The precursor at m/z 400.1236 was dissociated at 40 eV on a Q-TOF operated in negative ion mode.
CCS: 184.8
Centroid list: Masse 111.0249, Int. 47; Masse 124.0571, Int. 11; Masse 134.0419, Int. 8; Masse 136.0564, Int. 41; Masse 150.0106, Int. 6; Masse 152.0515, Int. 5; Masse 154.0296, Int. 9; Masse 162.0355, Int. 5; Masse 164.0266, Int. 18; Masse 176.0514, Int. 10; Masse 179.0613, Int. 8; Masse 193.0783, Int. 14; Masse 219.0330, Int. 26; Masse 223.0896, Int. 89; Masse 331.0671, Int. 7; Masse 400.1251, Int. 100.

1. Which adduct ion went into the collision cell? [M-H]-
2. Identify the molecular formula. C21H21ClFN3O2
3. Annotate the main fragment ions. 219.0330 C11H8ClN2O-; 193.0783 C10H10FN2O-; 176.0514 C10H7FNO-; 162.0355 C9H5FNO-; 152.0515 C8H7FNO-; 136.0564 C8H7FN-; 134.0419 C8H5FN-; 124.0571 C7H7FN-
4. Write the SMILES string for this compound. O=C(NCCc1c[nH]c2cc(Cl)ccc12)c1cc(F)ccc1N1CCOCC1
